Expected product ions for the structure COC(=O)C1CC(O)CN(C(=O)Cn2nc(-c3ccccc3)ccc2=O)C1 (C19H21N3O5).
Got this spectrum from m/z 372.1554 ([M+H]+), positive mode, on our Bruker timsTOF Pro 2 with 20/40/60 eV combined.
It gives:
STRONG (above 30% of base peak): 185.0718,213.0668,160.0975. MEDIUM (5-30%): 157.0736,130.0658. WEAK (below 5%): 158.0605,142.0866,128.0628,129.0701,142.0658,129.0577,140.0506,110.0609.
